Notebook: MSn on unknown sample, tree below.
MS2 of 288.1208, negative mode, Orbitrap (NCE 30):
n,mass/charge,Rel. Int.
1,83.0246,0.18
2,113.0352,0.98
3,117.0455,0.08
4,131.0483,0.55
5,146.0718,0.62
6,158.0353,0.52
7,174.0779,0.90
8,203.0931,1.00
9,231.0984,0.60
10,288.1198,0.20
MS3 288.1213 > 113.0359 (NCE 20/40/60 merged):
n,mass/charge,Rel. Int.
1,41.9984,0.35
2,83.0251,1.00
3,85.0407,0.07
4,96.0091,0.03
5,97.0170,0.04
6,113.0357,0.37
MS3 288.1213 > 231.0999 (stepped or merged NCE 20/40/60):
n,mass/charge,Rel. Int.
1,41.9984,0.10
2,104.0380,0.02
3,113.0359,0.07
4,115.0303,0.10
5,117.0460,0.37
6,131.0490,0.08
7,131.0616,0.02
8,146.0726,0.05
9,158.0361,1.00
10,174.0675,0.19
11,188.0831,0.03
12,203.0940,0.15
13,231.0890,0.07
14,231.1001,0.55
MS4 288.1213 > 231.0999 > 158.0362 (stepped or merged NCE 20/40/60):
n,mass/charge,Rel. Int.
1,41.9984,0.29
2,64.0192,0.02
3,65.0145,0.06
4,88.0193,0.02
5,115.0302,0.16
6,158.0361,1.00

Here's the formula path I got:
C12H14N7O2- -(C8H9N5)-> C4H5N2O2-
C12H14N7O2- -(C2H3NO)-> C10H11N6O-
{"adduct": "[M-H]-", "formula": "C12H15N7O2", "smiles": "Cn1nnnc1-c1cccc(NC(=O)CNC(=O)CN)c1"}
